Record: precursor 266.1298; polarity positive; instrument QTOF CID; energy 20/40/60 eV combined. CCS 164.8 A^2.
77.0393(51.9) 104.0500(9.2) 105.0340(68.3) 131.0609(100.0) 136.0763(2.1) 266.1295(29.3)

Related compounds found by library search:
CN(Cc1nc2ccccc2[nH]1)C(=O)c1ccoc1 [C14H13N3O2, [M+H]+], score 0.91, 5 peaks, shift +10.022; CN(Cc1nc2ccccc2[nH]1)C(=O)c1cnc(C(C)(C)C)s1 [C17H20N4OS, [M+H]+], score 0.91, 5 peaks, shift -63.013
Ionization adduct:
[M+H]+
Monoisotopic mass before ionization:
265.1215
Formula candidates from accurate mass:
C16H15N3O (+3.8 ppm), C8H16F5N3O (+4.4 ppm), C10H17F2N3O3 (-4.8 ppm); 13 CHNOPSFCl formulas within 10 ppm
Predicted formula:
C16H15N3O
Total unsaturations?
11
Suggested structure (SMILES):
n1c(CN(C)C(=O)c2ccccc2)[nH]c2ccccc12
